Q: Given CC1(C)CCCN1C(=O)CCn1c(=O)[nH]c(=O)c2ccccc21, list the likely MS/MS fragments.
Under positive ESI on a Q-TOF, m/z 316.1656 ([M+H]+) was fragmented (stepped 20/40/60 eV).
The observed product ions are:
316.166 : 0.68 <C17H22N3O3+>, 217.062 : 1.00 <C11H9N2O3+>, 175.051 : 0.28 <C9H7N2O2+>, 163.051 : 0.15 <C8H7N2O2+>, 154.123 : 0.07 <C9H16NO+>
146.024 : 0.04 <C8H4NO2+>, 132.045 : 0.59, 105.034 : 0.02 <C7H5O+>, 100.113 : 0.08 <C6H14N+>, 83.087 : 0.03 <C6H11+>
77.040 : 0.03 <C6H5+>
Collision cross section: 176.3
